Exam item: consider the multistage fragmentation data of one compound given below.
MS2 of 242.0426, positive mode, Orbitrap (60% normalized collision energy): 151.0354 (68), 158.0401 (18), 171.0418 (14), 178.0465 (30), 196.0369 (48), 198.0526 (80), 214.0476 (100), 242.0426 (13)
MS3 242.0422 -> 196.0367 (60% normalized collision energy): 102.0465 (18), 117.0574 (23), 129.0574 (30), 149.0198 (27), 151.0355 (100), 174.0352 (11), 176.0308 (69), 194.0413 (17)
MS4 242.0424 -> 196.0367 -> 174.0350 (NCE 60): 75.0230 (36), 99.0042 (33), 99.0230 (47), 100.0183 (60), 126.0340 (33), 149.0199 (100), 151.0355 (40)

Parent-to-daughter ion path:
C11H7F3NO2+ -(CH2O2)-> C10H5F3N+
- How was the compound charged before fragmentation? [M+H]+
- So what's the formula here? C11H6F3NO2
- Elucidated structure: O=C(O)c1cncc2c(C(F)(F)F)cccc12
